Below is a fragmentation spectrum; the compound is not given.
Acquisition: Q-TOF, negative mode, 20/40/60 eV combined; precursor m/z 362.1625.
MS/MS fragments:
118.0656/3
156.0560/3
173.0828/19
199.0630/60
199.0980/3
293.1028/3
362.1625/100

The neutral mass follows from [M-H]- as 362.1625 + 1.0073 = 363.1698 Da.
How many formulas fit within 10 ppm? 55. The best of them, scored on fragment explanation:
C20H21N5O2 +0.7 ppm, 100%
C20H29NOS2 +2.0 ppm, 100%
C15H22ClN9 +3.0 ppm, 100%
C19H25NO6 +4.4 ppm, 100%
Equal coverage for C20H21N5O2 and C15H22ClN9 in the MS/MS; the formula we report is C20H21N5O2 (+0.7 ppm, RDBE 13).
Fragment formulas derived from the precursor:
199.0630 C10H7N4O-, loss of C10H13NO
173.0828 C9H9N4-, loss of C11H11NO2
118.0656 C8H8N-, loss of C12H12N4O2
Fragments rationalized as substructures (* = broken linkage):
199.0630 *C(=O)Nc1cccc(-c2n[nH]c(C)n2)c1
173.0828 *Nc1cccc(-c2n[nH]c(C)n2)c1
Identification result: N-[3-(5-methyl-1H-1,2,4-triazol-3-yl)phenyl]-2-(morpholin-4-yl)benzamide (C20H21N5O2) with SMILES Cc1nc(-c2cccc(NC(=O)c3ccccc3N3CCOCC3)c2)n[nH]1.
